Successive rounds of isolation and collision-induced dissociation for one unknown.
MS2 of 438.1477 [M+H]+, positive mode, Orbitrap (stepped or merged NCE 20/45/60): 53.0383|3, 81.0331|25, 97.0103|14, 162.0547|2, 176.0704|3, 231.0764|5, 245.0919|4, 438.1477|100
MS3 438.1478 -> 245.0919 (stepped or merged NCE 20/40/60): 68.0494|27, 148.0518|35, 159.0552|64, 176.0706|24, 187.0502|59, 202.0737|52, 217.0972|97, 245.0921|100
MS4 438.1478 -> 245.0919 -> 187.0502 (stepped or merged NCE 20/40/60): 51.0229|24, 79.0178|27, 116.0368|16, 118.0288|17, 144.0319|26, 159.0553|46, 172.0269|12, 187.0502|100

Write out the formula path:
C23H24N3O4S+ -(C10H11NOS)-> C13H13N2O3+ -(C3H6O)-> C10H7N2O2+
1. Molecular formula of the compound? C23H23N3O4S
2. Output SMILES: COc1ccc(OC)c(-c2cc(C(=O)N(Cc3ccsc3)Cc3ccco3)n(C)n2)c1
